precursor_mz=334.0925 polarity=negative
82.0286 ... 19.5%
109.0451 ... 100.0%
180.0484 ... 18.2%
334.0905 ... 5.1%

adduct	[M-H]-
neutral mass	335.0991
formula	C17H18FNO3S
fragments	180.0484 C9H10NOS-; 109.0451 C7H6F-; 82.0286 C4H4NO-
groups	carboxylic acid, alcohol, tertiary amine, benzene ring, pyrrolidine, thiophene, aryl fluoride
smiles	c1(C(=O)O)sccc1CN1CCC(O)(Cc2ccc(F)cc2)C1
instrument	Bruker timsTOF Pro 2
collision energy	20 eV
ccs	187.2
